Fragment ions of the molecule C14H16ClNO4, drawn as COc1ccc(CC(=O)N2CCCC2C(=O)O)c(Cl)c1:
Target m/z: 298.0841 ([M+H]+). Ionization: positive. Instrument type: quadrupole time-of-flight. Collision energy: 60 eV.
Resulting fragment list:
(155.027 100)
(91.055 33)
(112.008 21)
(125.016 10)
(70.067 9)
(105.034 5)
(77.040 4)
(140.002 3)
